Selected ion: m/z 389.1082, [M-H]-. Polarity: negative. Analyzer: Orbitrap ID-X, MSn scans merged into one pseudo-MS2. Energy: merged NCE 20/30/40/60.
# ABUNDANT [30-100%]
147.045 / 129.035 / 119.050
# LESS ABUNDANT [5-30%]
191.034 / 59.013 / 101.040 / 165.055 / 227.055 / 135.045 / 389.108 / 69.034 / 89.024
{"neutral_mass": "390.1162", "candidate_formulas": "C16H22O11 (-1.9 ppm), C12H18F4N4O6 (-2.0 ppm), C18H22ClF3N2S (+2.7 ppm), C13H22F4N4OS2 (-4.2 ppm), C14H21F3O9 (+4.4 ppm); 77 CHNOPSFCl formulas within 5 ppm", "formula": "C16H22O11", "fragments": "227.055 C10H11O6-; 191.034 C10H7O4-; 165.055 C9H9O3-; 147.045 C9H7O2-; 129.035 C9H5O-; 119.050 C8H7O-; 101.040 C8H5-; 59.013 C2H3O2-", "class": "Prenol lipids", "np_class": "Terpenoids > Monoterpenoids", "groups": "carboxylic acid; alcohol; glycoside", "smiles": "O=C(O)C1=COC(OC2OC(CO)C(O)C(O)C2O)C2C1C=CC2(O)CO", "name": "Monotropein", "reported_from": "Pyrola elliptica, Galium mollugo, Pyrola japonica, Gynochthodes officinalis and others"}
